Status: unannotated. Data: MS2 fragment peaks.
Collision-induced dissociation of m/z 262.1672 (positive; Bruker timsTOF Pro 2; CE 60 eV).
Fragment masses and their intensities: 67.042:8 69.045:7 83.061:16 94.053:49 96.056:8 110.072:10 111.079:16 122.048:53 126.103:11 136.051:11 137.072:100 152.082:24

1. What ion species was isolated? [M+H]+
2. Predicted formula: C13H19N5O
3. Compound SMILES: Cc1nn(C)c(NC(=O)c2cc(C(C)C)[nH]n2)c1C
4. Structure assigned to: 5-(propan-2-yl)-N-(1,3,4-trimethyl-1H-pyrazol-5-yl)-1H-pyrazole-3-carboxamide
